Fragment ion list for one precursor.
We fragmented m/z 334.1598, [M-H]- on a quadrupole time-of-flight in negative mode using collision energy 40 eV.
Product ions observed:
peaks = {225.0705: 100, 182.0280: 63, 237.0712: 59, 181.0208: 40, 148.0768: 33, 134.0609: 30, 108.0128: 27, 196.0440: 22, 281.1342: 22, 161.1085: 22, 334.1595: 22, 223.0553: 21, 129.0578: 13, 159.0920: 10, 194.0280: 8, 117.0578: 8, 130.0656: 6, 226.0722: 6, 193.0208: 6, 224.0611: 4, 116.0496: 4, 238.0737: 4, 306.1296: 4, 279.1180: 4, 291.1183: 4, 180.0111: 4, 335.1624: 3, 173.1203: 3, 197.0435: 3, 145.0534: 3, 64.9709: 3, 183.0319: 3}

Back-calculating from [M-H]-, 334.1598 + 1.0073 yields a neutral mass of 335.1671 Da.
Q: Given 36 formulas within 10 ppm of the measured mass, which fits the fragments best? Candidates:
C15H19F2N7 +0.2 ppm, 87%
C17H25N3O2S +1.0 ppm, 99%
C10H25N9S2 -1.1 ppm, 83%
C12H26ClN7S +3.5 ppm, 86%
C10H22FN9OS +5.6 ppm, 95%
Second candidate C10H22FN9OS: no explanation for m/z 64.9709. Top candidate C17H25N3O2S: HO2S-.
Best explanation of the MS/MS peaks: C17H25N3O2S (+1.0 ppm, RDBE 7).
Product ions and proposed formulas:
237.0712 C11H13N2O2S-, loss of C6H11N
225.0705 C10H13N2O2S-, loss of C7H11N
182.0280 C8H8NO2S-, loss of C9H16N2
181.0208 C8H7NO2S-, loss of C9H17N2
108.0128 C2H6NO2S-, loss of C15H18N2
Matched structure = 1-(4-cyano-2,2-dimethylbutyl)-N-ethyl-2,3-dihydro-1H-indole-6-sulfonamide, C17H25N3O2S, CCNS(=O)(=O)c1ccc2c(c1)N(CC(C)(C)CCC#N)CC2
